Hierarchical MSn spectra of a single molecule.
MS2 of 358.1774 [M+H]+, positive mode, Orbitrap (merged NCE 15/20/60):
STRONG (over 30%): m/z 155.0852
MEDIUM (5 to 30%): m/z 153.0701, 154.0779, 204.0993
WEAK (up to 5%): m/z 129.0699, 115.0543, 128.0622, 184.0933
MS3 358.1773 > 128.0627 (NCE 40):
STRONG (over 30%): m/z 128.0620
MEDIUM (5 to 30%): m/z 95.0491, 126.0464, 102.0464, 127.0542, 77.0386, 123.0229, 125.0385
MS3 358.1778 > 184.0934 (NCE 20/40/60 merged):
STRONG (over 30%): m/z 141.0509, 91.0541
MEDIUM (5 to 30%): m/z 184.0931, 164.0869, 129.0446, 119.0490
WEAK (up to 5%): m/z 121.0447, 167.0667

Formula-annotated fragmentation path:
C22H23F3N+ -(C12H15F3N)-> C10H8+
C22H23F3N+ -(C12H11F)-> C10H12F2N+
{"formula": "C22H22F3N", "class": "Benzenoids > Naphthalenes", "smiles": "c1ccc(C(C)NCCCc2cccc(C(F)(F)F)c2)c2ccccc12", "name": "Cinacalcet"}
